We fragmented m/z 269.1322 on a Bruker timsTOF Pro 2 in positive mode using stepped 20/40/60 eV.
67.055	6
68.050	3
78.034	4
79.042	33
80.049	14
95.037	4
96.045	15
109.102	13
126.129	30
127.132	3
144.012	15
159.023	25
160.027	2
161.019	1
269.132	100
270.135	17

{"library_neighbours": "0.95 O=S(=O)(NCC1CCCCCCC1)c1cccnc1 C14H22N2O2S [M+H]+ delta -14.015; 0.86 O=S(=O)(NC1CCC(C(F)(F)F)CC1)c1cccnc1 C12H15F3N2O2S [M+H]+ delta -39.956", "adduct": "[M+H]+", "formula": "C13H20N2O2S", "fragments": "144.012 C5H6NO2S+, 126.129 C8H16N+, 109.102 C8H13+, 80.049 C5H6N+, 79.042 C5H5N+, 78.034 C5H4N+, 67.055 C5H7+", "rdbe": "5", "smiles": "C(CCNS(=O)(=O)c1cccnc1)C1CCCC1", "name": "N-(3-cyclopentylpropyl)pyridine-3-sulfonamide"}
